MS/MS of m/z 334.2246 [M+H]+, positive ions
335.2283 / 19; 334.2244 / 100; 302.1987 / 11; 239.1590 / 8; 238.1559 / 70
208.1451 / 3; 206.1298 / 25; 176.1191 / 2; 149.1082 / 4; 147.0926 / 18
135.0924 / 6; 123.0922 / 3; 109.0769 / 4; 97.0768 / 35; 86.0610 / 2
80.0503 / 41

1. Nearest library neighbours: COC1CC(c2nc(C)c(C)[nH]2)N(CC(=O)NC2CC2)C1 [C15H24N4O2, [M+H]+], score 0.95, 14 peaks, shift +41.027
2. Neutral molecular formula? C17H27N5O2
3. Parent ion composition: C17H28N5O2+
4. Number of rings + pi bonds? 7
5. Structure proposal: CCN(CCC#N)C(=O)CN1CC(OC)CC1c1nc(C)c(C)[nH]1
6. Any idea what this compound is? N-(2-cyanoethyl)-2-[(2S,4R)-2-(4,5-dimethyl-1H-imidazol-2-yl)-4-methoxypyrrolidin-1-yl]-N-ethylacetamide
7. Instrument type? Bruker timsTOF Pro 2
8. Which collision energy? 20/40/60 eV combined
9. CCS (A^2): 177.2
